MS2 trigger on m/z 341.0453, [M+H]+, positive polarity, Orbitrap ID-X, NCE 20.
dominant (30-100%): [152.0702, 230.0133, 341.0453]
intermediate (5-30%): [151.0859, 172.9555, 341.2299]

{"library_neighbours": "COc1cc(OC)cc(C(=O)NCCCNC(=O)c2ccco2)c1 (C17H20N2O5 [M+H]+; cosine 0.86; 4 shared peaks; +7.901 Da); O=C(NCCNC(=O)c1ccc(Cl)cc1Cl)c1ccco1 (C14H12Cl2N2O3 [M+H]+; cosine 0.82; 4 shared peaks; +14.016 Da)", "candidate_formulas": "C15H14Cl2N2O3 (-0.4 ppm), C12H10F2N6S2 (+1.1 ppm), C12H18FO4PS2 (+3.6 ppm); 65 CHNOPSFCl formulas within 5 ppm", "formula": "C15H14Cl2N2O3", "precursor_ion": "C15H15Cl2N2O3+", "smiles": "O=C(NCCCNC(=O)c1cc(Cl)ccc1Cl)c1ccco1"}
